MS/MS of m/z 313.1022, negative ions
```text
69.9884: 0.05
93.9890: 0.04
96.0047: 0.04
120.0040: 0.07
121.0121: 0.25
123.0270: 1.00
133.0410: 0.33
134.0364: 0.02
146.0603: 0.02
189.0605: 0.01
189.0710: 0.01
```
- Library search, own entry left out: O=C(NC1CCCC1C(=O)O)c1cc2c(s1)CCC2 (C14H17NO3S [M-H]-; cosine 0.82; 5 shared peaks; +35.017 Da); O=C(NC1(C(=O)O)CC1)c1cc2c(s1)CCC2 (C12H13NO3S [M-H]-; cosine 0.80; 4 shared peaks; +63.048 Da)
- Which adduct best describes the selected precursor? [M-H]-
- Molecular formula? C17H18N2O2S
- Identify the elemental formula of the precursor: C17H17N2O2S-
- Rings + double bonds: 10
- Annotated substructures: amide, benzene ring, thiophene
- Assigned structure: CCC(=O)Nc1cccc(NC(=O)c2cc3c(s2)CCC3)c1
- Instrument: Bruker timsTOF Pro 2
- Collision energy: 60 eV
- CCS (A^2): 184.5
